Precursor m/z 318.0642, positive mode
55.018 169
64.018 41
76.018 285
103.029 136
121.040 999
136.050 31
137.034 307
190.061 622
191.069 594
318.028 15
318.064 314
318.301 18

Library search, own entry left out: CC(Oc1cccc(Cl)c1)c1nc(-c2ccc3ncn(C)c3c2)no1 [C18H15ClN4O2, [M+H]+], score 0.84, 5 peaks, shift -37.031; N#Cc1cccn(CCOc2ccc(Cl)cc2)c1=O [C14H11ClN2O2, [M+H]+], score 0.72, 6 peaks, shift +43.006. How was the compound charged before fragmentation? [M+H]+. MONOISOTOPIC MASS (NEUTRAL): 317.0567. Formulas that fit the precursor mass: C7H14Cl2FN7O2 (-0.3 ppm), C15H12ClN3O3 (+0.6 ppm), C11H13FN3O5P (-2.4 ppm), C13H11N5O3S (-4.2 ppm); 31 CHNOPSFCl formulas within 5 ppm. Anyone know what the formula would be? C15H12ClN3O3. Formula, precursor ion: C15H13ClN3O3+. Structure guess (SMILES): CC(Oc1cccc(Cl)c1)c1nc(-c2ccc(=O)[nH]c2)no1. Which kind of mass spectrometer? Orbitrap ID-X, MSn scans merged into one pseudo-MS2. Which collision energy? merged NCE 20/30/40/60.
